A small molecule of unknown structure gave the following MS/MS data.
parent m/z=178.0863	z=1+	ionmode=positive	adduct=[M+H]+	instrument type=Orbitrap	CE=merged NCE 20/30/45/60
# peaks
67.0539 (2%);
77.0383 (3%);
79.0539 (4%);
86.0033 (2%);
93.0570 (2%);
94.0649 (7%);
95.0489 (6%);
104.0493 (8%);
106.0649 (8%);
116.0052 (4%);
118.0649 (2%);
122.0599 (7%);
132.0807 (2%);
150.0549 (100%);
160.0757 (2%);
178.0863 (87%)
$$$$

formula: C10H11NO2
groups: carboxylic acid; aniline nitrogen; benzene ring
smiles: O=C(O)c1ccc2c(c1)CCCN2
